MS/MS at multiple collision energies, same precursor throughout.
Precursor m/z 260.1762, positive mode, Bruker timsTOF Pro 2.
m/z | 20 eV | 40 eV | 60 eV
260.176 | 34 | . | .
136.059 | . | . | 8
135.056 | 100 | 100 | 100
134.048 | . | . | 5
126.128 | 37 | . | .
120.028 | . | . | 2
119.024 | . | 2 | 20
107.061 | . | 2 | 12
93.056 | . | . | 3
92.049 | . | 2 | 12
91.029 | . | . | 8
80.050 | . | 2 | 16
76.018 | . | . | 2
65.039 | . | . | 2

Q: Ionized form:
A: [M+H]+
Q: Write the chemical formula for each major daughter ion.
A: 135.056 C7H7N2O+; 126.128 C8H16N+; 119.024 C6H3N2O+; 107.061 C6H7N2+; 92.049 C6H6N+; 80.050 C5H6N+
Q: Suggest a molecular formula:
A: C15H21N3O
Q: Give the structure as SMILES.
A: Cc1ccc(NC(=O)N2CC(C3CCCC3)C2)cn1
Q: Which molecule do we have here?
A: 3-cyclopentyl-N-(6-methylpyridin-3-yl)azetidine-1-carboxamide
